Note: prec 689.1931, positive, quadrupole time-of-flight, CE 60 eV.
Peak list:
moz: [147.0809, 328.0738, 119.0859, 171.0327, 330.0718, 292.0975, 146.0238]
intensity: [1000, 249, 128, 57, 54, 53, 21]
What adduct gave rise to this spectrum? [2M+H]+
Q: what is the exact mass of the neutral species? 344.0928
Determine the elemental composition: C18H17ClN2O3
Which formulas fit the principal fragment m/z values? 328.0738 C18H15ClNO3+, 171.0327 C7H8ClN2O+, 147.0809 C10H11O+, 119.0859 C9H11+
Give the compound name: N-(5-carbamoyl-2-chlorophenyl)-5,6-dimethyl-2,3-dihydro-1-benzofuran-3-carboxamide
Can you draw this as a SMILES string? Cc1cc2c(cc1C)C(C(=O)Nc1cc(C(N)=O)ccc1Cl)CO2
